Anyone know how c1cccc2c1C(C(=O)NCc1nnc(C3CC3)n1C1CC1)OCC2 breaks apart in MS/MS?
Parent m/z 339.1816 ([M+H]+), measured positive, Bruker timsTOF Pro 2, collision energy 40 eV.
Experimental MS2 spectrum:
# Ion m/z	RA	Annotation
133.065	1.00	C9H9O+
105.070	0.11	C8H9+
162.103	0.06	C9H12N3+
115.055	0.04	C9H7+
91.055	0.03	C7H7+
